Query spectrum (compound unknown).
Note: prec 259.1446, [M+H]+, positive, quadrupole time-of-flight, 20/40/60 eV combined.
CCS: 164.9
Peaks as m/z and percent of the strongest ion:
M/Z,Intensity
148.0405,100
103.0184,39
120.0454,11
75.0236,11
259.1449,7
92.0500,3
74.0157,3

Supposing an [M+H]+ ion, M works out to 259.1446 - 1.0073 = 258.1373 Da.
Mass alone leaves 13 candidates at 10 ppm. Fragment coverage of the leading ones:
C8H18N8S -0.7 ppm, 77%
C15H18N2O2 +1.9 ppm, 100%
C10H19ClN6 +5.2 ppm, 92%
Fragments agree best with C15H18N2O2, which has 8 rings plus double bonds and a +1.9 ppm error.
Sub-formulas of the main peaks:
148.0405 C8H6NO2+, loss of C7H13N
120.0454 C7H6NO+, loss of C8H13NO
103.0184 C7H3O+, loss of C8H16N2O
92.0500 C6H6N+, loss of C9H13NO2
75.0236 C6H3+, loss of C9H16N2O2
Fragment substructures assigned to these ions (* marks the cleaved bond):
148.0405 *C(=O)c1ccc(C(N)=O)cc1
120.0454 *c1ccc(C(N)=O)cc1
92.0500 *NC1(C2(*)CC2)CC1
75.0236 *c1ccc(*)cc1
Best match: CC1(C2(NC(=O)c3ccc(C(N)=O)cc3)CC2)CC1 [C15H18N2O2]
